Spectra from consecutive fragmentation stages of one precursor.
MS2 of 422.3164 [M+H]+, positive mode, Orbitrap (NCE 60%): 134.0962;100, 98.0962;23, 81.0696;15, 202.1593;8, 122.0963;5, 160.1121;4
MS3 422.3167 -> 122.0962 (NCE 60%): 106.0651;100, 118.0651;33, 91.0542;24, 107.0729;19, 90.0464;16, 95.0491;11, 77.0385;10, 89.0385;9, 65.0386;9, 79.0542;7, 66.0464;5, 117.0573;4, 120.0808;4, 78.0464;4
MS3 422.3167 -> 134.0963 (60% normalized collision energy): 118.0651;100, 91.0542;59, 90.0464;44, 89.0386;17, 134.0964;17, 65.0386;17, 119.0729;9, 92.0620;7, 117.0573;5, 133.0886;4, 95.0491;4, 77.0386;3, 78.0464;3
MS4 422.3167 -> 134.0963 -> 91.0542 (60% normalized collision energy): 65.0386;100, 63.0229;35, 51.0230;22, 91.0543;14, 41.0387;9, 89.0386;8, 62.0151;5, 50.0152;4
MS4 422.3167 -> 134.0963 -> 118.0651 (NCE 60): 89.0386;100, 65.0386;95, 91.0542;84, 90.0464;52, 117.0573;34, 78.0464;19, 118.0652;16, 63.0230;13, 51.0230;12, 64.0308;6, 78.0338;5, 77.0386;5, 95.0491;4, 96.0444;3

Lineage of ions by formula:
C27H40N3O+ -(C19H28N2O)-> C8H12N+
C27H40N3O+ -(C18H28N2O)-> C9H12N+ -(C2H5N)-> C7H7+
C27H40N3O+ -(C18H28N2O)-> C9H12N+ -(CH4)-> C8H8N+
{"formula": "C27H39N3O", "name": "Nevanimibe", "smiles": "CC(C)c1cccc(C(C)C)c1NC(=O)NCC1(c2ccc(N(C)C)cc2)CCCC1"}
